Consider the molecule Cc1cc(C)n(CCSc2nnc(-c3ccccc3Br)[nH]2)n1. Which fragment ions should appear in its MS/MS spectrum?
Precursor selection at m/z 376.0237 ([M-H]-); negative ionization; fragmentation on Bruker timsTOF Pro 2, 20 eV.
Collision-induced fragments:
**+++ (over 30%)** 376.0245 [C15H15BrN5S-] 279.9549 [C10H7BrN3S-] 253.9392 [C8H5BrN3S-]
**++ (5 to 30%)** 95.0618 [C5H7N2-]
